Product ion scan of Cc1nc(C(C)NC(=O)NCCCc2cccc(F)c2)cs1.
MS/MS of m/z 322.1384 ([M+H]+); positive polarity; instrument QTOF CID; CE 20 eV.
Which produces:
# > 30 %
126.038 [C6H8NS+] 143.064 [C6H11N2S+]
# 5–30 %
169.043 [C7H9N2OS+]
# ≤ 5 %
154.103 [C9H13FN+] 322.138 [C16H21FN3OS+]
